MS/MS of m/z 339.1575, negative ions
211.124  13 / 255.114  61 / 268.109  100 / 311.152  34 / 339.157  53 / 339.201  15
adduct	[M-H]-
formula	C17H20N6O2
fragments	255.114 C15H15N2O2-; 211.124 C14H15N2-
groups	carboxylic acid; tertiary amine; benzene ring; indole; piperidine
smiles	Cn1nnc(CN2CCC(c3c[nH]c4ccc(C(=O)O)cc34)CC2)n1
instrument	Orbitrap ID-X
collision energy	NCE 20%
